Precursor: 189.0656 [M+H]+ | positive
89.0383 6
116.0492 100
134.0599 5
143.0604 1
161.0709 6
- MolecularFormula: C10H8N2O2
- Ion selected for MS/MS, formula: C10H9N2O2+
- How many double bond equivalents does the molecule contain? 8
- Compound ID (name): 4-Aminoquinoline-2-carboxylic acid
- Structure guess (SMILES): Nc1cc(C(=O)O)nc2ccccc12
- Instrument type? Orbitrap ID-X
- Which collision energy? NCE 60%
